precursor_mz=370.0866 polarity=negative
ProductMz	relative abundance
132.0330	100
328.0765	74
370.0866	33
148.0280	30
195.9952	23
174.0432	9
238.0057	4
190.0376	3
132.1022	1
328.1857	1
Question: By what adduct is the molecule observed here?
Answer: [M-H]-
Question: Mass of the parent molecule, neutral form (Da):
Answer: 371.0940
Question: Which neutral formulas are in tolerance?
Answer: C18H17N3O4S (-0.3 ppm), C10H21N5O6S2 (+1.5 ppm), C20H18ClNO4 (+3.9 ppm), C18H20ClF2NOS (+4.5 ppm), C12H19F2N3O6S (-6.4 ppm); 123 CHNOPSFCl formulas within 10 ppm
Question: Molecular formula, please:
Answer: C18H17N3O4S
Question: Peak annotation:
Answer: 328.0765 C16H14N3O3S-, 174.0432 C9H6N2O2-, 132.0330 C7H4N2O-
Question: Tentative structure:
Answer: C1Cc2ccccc2N(S(=O)(=O)c2ccc3c(c2)NC(=O)CC(=O)N3)C1
Question: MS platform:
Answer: Bruker timsTOF Pro 2
Question: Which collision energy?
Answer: stepped 20/40/60 eV
Question: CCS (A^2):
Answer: 184.0
